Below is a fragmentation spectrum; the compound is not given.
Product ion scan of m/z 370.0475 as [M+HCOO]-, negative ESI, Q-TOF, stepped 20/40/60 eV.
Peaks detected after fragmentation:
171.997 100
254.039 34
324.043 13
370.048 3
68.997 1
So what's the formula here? C13H12ClF4NO2. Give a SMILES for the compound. O=C(c1ccc(F)c(Cl)c1)N1CCC(O)(C(F)(F)F)CC1.
